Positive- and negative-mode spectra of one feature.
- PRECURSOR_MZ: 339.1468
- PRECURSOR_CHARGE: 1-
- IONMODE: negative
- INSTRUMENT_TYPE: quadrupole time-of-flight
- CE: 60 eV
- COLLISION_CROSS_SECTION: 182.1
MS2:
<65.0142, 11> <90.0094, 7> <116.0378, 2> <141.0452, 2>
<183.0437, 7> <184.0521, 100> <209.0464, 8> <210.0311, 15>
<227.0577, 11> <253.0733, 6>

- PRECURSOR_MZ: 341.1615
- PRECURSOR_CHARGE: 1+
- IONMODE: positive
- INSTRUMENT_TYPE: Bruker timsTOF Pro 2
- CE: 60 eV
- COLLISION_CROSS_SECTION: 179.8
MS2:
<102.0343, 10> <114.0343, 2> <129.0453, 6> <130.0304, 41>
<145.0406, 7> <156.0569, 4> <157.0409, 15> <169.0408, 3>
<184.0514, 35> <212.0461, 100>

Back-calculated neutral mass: 340.1541 from 339.1468 as [M-H]-; 340.1542 from 341.1615 as [M+H]+.
Question: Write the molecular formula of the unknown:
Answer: C18H20N4O3
Question: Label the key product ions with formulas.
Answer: from the [M+H]+ precursor, 212.0461 C11H6N3O2+, 184.0514 C10H6N3O+, 156.0569 C9H6N3+
Question: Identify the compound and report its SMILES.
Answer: CC(CC1(O)CCC1)NC(=O)c1c[nH]n2c1nc(=O)c1ccccc12
